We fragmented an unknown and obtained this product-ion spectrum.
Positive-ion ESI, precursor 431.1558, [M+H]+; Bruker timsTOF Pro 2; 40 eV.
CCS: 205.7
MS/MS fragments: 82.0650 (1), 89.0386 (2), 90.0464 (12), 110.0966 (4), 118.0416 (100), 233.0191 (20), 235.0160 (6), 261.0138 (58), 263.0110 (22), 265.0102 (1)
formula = C23H27ClN2O2S
smiles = CCCNC(=O)C1CCN(C(=O)c2ccc(CSc3ccc(Cl)cc3)cc2)CC1
